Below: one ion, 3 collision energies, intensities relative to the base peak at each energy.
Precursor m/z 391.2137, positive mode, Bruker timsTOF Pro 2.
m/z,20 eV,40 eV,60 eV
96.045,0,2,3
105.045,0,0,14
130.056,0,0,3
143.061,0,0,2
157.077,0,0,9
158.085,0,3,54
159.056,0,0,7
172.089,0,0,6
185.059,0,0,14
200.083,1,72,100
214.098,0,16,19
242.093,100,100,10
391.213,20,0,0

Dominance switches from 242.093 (C13H12N3O2+) to 200.083 (C11H10N3O+) across the collision energy range.
Ion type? [M+H]+
Formula: C23H26N4O2
Annotation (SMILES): Cc1nc(-c2cccnc2)[nH]c(=O)c1CCC(=O)N(C)c1ccc(C(C)C)cc1
